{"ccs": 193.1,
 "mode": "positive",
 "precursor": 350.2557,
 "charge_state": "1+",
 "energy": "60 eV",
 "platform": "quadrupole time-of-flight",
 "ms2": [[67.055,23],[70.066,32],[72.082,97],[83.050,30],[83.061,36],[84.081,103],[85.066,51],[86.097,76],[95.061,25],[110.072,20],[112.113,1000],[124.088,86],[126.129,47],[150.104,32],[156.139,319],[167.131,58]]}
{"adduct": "[M+H]+", "neutral_mass": "349.2478", "precursor_ion": "C18H32N5O2+", "diagnostic_ions": "72.082 = valine immonium", "formula": "C18H31N5O2", "groups": "amide, secondary amine, aniline nitrogen, piperazine, pyrazole", "smiles": "c1c(N2CCN(C(=O)C(NC3CCOCC3)C(C)C)CC2)cnn1C"}
